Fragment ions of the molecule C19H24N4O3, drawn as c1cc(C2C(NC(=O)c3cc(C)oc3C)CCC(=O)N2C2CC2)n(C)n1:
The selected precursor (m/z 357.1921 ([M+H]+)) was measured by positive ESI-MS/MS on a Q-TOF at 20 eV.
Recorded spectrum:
strong [> 30 %]	217.146 [C12H17N4+] 123.045 [C7H7O2+] 218.135
medium [5–30 %]	357.194 [C19H25N4O3+] 300.135 [C16H18N3O3+] 282.125 [C16H16N3O2+]
weak [≤ 5 %]	339.182 [C19H23N4O2+] 179.082 [C9H11N2O2+] 217.097 [C12H13N2O2+] 236.140
